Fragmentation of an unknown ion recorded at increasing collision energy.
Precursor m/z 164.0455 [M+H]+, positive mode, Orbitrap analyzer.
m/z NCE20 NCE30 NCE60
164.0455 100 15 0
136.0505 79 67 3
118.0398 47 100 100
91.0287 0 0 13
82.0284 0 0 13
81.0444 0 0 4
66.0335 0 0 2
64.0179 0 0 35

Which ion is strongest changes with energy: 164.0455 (C7H6N3O2+) at the low end, 118.0398 (C6H4N3+) at the high end.
Fragments: 136.0505 C6H6N3O+; 118.0398 C6H4N3+
Formula: C7H5N3O2
Smiles: O=C(O)c1ncnc2[nH]ccc12
Name: 7H-PYRROLO[2,3-D]PYRIMIDINE-4-CARBOXYLIC ACID
